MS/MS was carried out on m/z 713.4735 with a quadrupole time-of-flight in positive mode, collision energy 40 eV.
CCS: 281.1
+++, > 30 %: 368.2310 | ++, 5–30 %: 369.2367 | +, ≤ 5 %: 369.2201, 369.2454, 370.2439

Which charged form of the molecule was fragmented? [2M+Na]+. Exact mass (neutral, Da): 345.2416. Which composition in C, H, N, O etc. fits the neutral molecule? C20H31N3O2. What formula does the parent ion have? C40H62N6NaO4+.
